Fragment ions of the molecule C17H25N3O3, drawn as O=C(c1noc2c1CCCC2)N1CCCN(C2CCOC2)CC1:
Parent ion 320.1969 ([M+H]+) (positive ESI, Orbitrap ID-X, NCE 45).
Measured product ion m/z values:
[58.0651, 18] "C3H8N+"; [71.0490, 23] "C4H7O+"; [84.0806, 15] "C5H10N+";
[98.0963, 12] "C6H12N+"; [100.0755, 13] "C5H10NO+"; [108.0807, 12] "C7H10N+";
[122.0599, 16] "C7H8NO+"; [124.0756, 25] "C7H10NO+"; [126.0912, 52] "C7H12NO+";
[128.1068, 21] "C7H14NO+"; [151.0865, 16] "C8H11N2O+"; [169.0971, 22] "C8H13N2O2+";
[177.1022, 14] "C10H13N2O+"; [193.0971, 11] "C10H13N2O2+"; [207.1128, 100] "C11H15N2O2+";
[219.1129, 16] "C12H15N2O2+"; [233.1285, 24] "C13H17N2O2+"; [250.1552, 12] "C13H20N3O2+";
[292.1655, 23] "C15H22N3O3+"; [320.1968, 54] "C17H26N3O3+"
